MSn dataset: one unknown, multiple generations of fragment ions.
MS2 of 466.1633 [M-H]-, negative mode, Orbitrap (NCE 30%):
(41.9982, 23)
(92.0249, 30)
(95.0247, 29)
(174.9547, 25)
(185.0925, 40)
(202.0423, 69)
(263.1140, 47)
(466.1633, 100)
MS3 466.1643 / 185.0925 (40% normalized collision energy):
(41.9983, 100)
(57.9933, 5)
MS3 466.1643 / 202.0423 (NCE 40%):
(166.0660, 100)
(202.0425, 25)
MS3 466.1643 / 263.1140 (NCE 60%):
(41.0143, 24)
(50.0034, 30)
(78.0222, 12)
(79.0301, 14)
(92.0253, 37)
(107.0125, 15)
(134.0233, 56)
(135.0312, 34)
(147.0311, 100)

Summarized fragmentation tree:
C24H25ClN5O3-, minus C16H12ClN3 gives C8H13N2O3-
C24H25ClN5O3-, minus C12H16N4O3 gives C12H9ClN-
C24H25ClN5O3-, minus C12H10ClN gives C12H15N4O3-
Elemental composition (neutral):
C24H26ClN5O3
Inferred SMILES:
O=C(CCCCCCNC(=O)c1cnc(N(c2ccccc2)c2ccccc2Cl)nc1)NO
Which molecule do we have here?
Citarinostat
